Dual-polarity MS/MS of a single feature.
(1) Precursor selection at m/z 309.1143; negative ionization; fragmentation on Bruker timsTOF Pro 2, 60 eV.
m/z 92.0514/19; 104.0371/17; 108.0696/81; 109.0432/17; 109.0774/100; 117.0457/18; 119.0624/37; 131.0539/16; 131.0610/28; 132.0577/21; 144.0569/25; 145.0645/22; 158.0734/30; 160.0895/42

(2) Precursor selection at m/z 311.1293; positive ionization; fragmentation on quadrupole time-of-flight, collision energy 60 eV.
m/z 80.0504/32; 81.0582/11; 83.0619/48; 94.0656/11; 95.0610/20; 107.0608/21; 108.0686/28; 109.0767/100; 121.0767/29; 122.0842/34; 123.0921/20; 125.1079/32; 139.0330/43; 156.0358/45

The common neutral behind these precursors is 310.1216 from 309.1143 as [M-H]-; 310.1220 from 311.1293 as [M+H]+.
Identify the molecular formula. C12H18N6O2S
Which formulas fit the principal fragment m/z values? from the [M-H]- precursor, 109.0774 C6H9N2-, 108.0696 C6H8N2-, 92.0514 C6H6N-
Structure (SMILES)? CC(C)c1cnc(S(=O)(=O)Cc2nnnn2C2CC2)n1C
